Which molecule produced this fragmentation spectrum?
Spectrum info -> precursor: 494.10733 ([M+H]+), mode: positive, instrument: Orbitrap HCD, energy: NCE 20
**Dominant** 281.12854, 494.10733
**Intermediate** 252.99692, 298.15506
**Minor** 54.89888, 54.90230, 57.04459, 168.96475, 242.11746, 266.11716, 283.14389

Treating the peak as [M+H]+ leaves a neutral of 494.10733 - 1.0073 = 493.1001 Da.
Allowing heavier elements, C25H24BrN3O3 fits at -0.1 ppm (RDBE 15).
Fragment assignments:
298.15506 C17H20N3O2+, loss of C8H5BrO
281.12854 C17H17N2O2+, loss of C8H8BrNO
252.99692 C10H10BrN2O+, loss of C15H15NO2
242.11746 C15H16NO2+, loss of C10H9BrN2O
Fragment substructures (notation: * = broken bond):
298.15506 *NN=C(C)c1ccc(NC(=O)Cc2ccc(OC)cc2)cc1
281.12854 *N=C(C)c1ccc(NC(=O)Cc2ccc(OC)cc2)cc1
252.99692 *C(C)=NNC(=O)Cc1ccc(Br)cc1
242.11746 *c1ccc(NC(=O)Cc2ccc(OC)cc2)cc1
Thus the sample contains N-(4-{N-[(4-bromophenyl)acetyl]ethanehydrazonoyl}phenyl)-2-(4-methoxyphenyl)acetamide (C25H24BrN3O3), drawn as c1cc(CC(=O)NN=C(C)c2ccc(NC(=O)Cc3ccc(OC)cc3)cc2)ccc1Br.
